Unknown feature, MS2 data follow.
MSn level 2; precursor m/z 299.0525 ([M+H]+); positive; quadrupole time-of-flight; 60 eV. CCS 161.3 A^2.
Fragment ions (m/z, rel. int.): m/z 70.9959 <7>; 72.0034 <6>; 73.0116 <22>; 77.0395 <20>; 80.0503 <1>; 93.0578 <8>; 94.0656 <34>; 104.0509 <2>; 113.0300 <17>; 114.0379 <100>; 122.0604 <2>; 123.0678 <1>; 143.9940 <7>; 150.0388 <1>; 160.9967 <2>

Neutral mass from [M+H]+: 299.0525 - 1.0073 = 298.0452 Da.
How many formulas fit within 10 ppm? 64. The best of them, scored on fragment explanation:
C9H15FN2O4S2 -1.7 ppm, 100%
C12H14N2O3S2 +2.1 ppm, 100%
C7H9F3N6O2S -2.5 ppm, 100%
C8H13F2N4O2PS -4.2 ppm, 100%
C9H12F2N2O5S +5.8 ppm, 100%
Result: C12H14N2O3S2 (+2.1 ppm, RDBE 7). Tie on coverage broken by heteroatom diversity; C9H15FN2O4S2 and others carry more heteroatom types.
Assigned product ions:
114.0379 C5H8NS+, loss of C7H7NO3S
113.0300 C5H7NS+, loss of C7H8NO3S
94.0656 C6H8N+, loss of C6H7NO3S2
93.0578 C6H7N+, loss of C6H8NO3S2
77.0395 C6H5+, loss of C6H10N2O3S2; phenyl
The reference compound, Cc1nc(C)c(S(=O)(=O)Nc2c(C)cccc2O)s1, has the formula C12H14N2O3S2.
